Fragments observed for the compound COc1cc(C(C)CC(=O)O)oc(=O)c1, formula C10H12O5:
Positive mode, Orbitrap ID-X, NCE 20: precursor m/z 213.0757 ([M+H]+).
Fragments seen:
111.0440  7 = C6H7O2+
111.0803  3 = C7H11O+
125.0233  9 = C6H5O3+
125.0596  53 = C7H9O2+
135.0440  3 = C8H7O2+
139.0754  12 = C8H11O2+
167.0704  12 = C9H11O3+
195.0654  100 = C10H11O4+
213.0763  4 = C10H13O5+
